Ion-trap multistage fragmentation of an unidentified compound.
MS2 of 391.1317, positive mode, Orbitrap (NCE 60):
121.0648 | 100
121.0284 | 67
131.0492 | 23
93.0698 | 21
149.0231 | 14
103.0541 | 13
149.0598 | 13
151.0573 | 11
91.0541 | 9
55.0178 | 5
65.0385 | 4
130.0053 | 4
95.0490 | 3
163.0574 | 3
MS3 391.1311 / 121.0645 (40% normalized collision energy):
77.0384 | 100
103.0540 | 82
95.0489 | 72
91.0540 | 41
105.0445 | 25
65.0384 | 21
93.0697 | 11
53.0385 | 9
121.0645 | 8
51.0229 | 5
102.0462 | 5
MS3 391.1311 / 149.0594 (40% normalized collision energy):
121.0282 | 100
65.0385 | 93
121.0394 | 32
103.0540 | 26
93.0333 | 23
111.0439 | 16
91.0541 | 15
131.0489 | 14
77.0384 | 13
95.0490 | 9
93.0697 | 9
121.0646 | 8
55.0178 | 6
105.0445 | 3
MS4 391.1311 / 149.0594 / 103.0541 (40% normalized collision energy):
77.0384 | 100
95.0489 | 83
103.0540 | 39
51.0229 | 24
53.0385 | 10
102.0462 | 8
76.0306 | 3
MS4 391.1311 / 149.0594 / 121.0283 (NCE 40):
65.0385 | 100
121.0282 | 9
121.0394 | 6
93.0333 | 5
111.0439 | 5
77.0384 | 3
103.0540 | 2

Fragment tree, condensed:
C19H23N2O5S+, minus C11H14N2O4S gives C8H9O+
C19H23N2O5S+, minus C10H14N2O3S gives C9H9O2+, minus CH2O2 gives C8H7+
C19H23N2O5S+, minus C10H14N2O3S gives C9H9O2+, minus C2H4 gives C7H5O2+
adduct: [M+H]+
formula: C19H22N2O5S
smiles: CCOc1ccccc1C(=O)Nc1cc(N2CCCS2(=O)=O)ccc1OC
